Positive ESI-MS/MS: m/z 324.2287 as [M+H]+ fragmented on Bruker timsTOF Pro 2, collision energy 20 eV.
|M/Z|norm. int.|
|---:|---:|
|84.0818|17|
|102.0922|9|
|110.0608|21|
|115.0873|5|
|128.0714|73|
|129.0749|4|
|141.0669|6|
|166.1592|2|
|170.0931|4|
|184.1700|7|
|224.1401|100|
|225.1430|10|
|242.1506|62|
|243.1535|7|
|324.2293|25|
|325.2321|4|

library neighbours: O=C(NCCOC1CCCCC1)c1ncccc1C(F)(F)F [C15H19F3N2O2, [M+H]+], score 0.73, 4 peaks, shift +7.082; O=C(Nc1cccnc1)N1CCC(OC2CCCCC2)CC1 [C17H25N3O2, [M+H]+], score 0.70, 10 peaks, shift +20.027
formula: C17H29N3O3
fragments: 242.1506 C11H20N3O3+, 224.1401 C11H18N3O2+, 128.0714 C6H10NO2+
diagnostic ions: 84.0818 = tetrahydropyridinium (piperidine type)
groups: lactam, urea, piperidine
smiles: O=C1CC(CNC(=O)N2CCC(OC3CCCCC3)CC2)CN1
